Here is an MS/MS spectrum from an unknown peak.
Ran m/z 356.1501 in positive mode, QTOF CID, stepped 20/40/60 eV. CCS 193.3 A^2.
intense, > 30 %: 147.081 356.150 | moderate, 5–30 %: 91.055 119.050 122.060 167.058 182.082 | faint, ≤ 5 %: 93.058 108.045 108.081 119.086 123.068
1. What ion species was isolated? [M+H]+
2. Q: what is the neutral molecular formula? C20H21NO5
3. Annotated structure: N(C)(C(=O)Cc1ccc2c(c1)CCCO2)c1ccc(OCC(=O)O)cc1
4. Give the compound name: 2-{4-[2-(3,4-dihydro-2H-1-benzopyran-6-yl)-N-methylacetamido]phenoxy}acetic acid
